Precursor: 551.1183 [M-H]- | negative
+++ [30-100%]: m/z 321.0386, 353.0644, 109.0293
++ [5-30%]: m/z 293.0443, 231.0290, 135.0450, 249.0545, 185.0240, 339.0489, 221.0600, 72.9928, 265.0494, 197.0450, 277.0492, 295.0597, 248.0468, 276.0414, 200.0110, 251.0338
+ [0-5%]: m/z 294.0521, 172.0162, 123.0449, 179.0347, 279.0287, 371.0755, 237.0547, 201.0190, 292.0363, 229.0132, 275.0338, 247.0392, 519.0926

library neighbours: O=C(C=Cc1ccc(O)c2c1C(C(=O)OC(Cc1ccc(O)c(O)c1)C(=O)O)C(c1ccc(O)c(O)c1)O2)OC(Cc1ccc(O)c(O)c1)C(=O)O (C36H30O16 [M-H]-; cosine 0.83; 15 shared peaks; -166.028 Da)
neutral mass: 552.1268
formula: C28H24O12
instrument: Orbitrap ID-X
collision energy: NCE 20/30/60 merged
